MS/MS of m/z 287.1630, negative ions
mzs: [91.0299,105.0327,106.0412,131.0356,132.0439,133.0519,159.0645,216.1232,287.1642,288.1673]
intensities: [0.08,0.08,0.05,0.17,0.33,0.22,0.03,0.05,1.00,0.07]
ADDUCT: [M-H]-
NEUTRAL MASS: 288.1699
FORMULA: C14H20N6O
FRAGMENTS: 133.0519 C6H5N4-, 131.0356 C6H3N4-, 105.0327 C7H5O-
RDBE: 8
SMILES: CNC(=O)CN1CCC(Nc2ncnc3[nH]ccc23)CC1
INSTRUMENT: Bruker timsTOF Pro 2
COLLISION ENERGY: 20/40/60 eV combined
CCS: 180.8
